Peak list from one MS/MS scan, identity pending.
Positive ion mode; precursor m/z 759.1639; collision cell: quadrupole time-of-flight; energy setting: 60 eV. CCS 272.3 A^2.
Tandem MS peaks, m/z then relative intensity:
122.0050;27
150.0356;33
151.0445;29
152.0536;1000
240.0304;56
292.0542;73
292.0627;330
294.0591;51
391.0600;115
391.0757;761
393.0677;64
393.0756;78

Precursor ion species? [2M+Na]+. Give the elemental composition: C16H20N2O4S2. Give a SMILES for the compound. c1(S(=O)(=O)NC(c2ncc(C)s2)C2CC2)cc(OC)cc(OC)c1. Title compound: N-[cyclopropyl(5-methyl-1,3-thiazol-2-yl)methyl]-3,5-dimethoxybenzene-1-sulfonamide.
